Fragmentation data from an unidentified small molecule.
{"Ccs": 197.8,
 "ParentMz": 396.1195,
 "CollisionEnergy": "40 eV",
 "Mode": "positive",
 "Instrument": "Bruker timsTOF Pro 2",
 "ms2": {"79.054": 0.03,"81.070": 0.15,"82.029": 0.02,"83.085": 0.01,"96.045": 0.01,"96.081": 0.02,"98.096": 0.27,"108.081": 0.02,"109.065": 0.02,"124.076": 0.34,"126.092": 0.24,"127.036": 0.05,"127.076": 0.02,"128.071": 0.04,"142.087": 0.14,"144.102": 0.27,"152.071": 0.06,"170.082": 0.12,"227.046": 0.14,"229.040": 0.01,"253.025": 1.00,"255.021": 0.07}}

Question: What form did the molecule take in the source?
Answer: [M+H]+
Question: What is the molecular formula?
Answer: C18H19F2N3O3S
Question: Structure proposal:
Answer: CC1CN(C(=O)Nc2ncc(Cc3ccc(F)c(F)c3)s2)CCC1C(=O)O
